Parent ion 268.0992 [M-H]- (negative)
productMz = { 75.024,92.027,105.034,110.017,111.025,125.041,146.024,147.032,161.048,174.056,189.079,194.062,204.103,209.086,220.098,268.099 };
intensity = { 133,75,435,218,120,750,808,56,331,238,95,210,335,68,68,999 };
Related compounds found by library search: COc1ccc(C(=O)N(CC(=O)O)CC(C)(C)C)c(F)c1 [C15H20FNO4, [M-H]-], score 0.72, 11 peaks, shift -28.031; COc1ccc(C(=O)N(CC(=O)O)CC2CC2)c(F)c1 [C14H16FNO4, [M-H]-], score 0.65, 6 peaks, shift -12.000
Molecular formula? C13H16FNO4
Which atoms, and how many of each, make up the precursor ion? C13H15FNO4-
Identify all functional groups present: carboxylic acid, amide, methoxy, benzene ring, aryl fluoride
SMILES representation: COc1ccc(C(=O)NC(C(=O)O)C(C)C)c(F)c1
MS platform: Bruker timsTOF Pro 2
Energy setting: 20/40/60 eV combined
CCS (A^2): 230.9
